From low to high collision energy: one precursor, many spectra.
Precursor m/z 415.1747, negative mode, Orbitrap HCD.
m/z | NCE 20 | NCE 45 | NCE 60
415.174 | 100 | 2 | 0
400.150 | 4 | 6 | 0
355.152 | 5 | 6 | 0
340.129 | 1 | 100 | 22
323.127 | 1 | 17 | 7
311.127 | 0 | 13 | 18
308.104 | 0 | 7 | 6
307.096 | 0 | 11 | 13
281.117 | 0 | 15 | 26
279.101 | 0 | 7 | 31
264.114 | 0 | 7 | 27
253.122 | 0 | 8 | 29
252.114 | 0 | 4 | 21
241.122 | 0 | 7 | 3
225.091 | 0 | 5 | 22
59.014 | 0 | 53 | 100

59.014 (C2H3O2-) becomes the base peak at high energy, while 415.174 (C23H27O7-) holds that role at low energy.
- Adduct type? [M-H]-
- What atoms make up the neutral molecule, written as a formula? C23H28O7
- Which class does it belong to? Steroids and steroid derivatives
- State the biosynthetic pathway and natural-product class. Terpenoids > Diterpenoids > Abeoabietane diterpenoids
- Output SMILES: COC(=O)C1(C)C(=O)C=CC2(C)c3c(O)cc(C(C)C)cc3C(O)C(OC(C)=O)C12
- Name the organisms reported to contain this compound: Leonurus sibiricus, Chaiturus marrubiastrum
